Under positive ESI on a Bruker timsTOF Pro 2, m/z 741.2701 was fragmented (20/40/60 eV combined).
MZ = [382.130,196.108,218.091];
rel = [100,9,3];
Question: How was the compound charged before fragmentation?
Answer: [2M+Na]+
Question: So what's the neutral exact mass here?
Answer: 359.1394
Question: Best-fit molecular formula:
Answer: C17H18FN5O3
Question: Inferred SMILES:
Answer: Cc1nnc(C2CN(Cc3nc(-c4ccc(F)cc4)no3)CC(C)O2)o1
